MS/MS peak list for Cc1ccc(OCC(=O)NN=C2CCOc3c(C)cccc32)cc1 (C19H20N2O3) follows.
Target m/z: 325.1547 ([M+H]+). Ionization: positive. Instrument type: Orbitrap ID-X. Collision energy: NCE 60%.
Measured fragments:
91.0540   17 = C7H7+ / 105.0696   18 = C8H9+ / 107.0489   14 = C7H7O+ / 132.0442   27 = C8H6NO+ / 133.0520   21 = C8H7NO+ / 133.0645   15 = C9H9O+ / 159.0676   16 = C10H9NO+ / 160.0755   90 = C10H10NO+ / 161.0834   20 = C10H11NO+ / 175.0865   100 = C10H11N2O+ / 189.1021   27 = C11H13N2O+ / 190.0735   14 = C10H10N2O2+
